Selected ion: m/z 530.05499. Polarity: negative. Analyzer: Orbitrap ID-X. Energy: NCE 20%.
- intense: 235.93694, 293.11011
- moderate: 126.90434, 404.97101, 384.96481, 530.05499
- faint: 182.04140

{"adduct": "[M-H]-", "neutral_mass": "531.0631", "precursor_ion": "C21H20F3IN3O2-", "fragments": "235.93694 C6H4FIN-, 126.90434 I-", "diagnostic_ions": "126.90434 = iodide", "formula": "C21H21F3IN3O2", "rdbe": "11", "class": "Benzenoids > Benzene and substituted derivatives > Benzoic acids and derivatives", "groups": "amide; alcohol; secondary amine; aniline nitrogen; benzene ring; piperidine; aryl fluoride", "smiles": "O=C(c1ccc(F)c(F)c1Nc1ccc(I)cc1F)N1CC(O)(C2CCCCN2)C1", "name": "Cobimetinib"}
